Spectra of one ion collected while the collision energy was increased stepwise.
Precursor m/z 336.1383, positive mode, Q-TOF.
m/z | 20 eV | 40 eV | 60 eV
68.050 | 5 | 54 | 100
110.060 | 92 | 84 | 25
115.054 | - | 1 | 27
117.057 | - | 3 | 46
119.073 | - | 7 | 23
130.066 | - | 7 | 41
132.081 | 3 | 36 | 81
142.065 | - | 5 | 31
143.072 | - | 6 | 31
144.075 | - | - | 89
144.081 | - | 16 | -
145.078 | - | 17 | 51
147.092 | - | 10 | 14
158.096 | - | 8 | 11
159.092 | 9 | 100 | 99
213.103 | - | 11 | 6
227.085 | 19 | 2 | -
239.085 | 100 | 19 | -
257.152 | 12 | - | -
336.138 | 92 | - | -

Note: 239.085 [C11H15N2O2S+] is the top peak at low CE, replaced by 68.050 [C4H6N+] once the energy is high.
{"adduct": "[M+H]+", "formula": "C16H21N3O3S", "smiles": "Cc1noc(C)c1CNc1cccc2c1CCN(S(C)(=O)=O)C2"}
